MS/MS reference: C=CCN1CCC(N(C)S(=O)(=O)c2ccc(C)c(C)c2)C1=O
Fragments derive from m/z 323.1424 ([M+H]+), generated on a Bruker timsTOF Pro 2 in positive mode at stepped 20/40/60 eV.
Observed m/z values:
105.070	100	C8H9+
323.143	81	C16H23N2O3S+
153.103	30	C8H13N2O+
169.032	28	C8H9O2S+
77.039	21	C6H5+
79.055	20	C6H7+
103.055	15	C8H7+
124.076	14	C7H10NO+
CCS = 175.2
